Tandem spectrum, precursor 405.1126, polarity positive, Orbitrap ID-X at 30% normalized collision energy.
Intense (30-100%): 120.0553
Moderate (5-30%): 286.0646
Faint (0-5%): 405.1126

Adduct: [M+H]+
Candidate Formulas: C20H16N6O2S (-0.5 ppm), C12H20N8O4S2 (+1.1 ppm), C20H13F5N4 (-1.8 ppm), C12H20F3N4O6P (-4.8 ppm); 105 CHNOPSFCl formulas within 5 ppm
Formula: C20H16N6O2S
Smiles: Cc1sc(NC(=O)c2nccn3ccnc23)nc1-c1ccc2c(c1)CCC(=O)N2
